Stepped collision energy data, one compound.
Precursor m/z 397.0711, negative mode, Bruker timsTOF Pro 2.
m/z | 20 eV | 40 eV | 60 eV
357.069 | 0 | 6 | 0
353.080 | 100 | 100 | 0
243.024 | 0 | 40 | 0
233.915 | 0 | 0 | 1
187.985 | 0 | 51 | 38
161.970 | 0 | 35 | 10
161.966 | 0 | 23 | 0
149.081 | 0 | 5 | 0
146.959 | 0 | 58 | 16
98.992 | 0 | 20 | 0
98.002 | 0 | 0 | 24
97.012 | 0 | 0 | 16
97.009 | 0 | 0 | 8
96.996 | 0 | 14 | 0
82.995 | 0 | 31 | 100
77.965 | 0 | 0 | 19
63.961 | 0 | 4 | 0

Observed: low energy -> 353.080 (C16H18FN2O2S2-) base peak; high energy -> 82.995 (C4H3S-) base peak.
1. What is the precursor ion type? [M-H]-
2. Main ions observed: 353.080 C16H18FN2O2S2-, 187.985 C6H6NO2S2-, 82.995 C4H3S-, 77.965 NO2S-
3. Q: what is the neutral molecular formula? C17H19FN2O4S2
4. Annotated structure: O=C(O)C(c1ccccc1F)N1CCC(NS(=O)(=O)c2cccs2)CC1
